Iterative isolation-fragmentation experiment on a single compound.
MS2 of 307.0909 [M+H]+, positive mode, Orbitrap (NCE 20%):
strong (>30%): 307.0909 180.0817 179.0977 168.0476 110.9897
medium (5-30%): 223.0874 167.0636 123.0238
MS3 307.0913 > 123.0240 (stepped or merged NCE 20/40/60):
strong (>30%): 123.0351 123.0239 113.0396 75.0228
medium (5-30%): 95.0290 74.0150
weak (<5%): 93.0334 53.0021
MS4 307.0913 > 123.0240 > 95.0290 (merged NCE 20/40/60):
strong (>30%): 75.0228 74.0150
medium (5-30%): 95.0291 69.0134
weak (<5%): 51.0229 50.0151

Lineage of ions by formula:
C15H16FN2O2S+ -(C8H12N2OS)-> C7H4FO+ -(CO)-> C6H4F+
{"formula": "C15H15FN2O2S", "smiles": "N(CCCNC(=O)c1ccccc1F)C(=O)c1cccs1"}
